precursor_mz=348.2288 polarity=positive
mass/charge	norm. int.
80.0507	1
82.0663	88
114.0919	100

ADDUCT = [M+H]+
FORMULA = C19H29N3O3
GROUPS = amide; methoxy; tertiary amine; pyridine; pyrrolidine
SMILES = COC1CC(C(=O)N(Cc2ccnc(OC(C)C)c2)C2CC2)N(C)C1
INSTRUMENT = Bruker timsTOF Pro 2
COLLISION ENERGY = 40 eV
CCS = 187.1
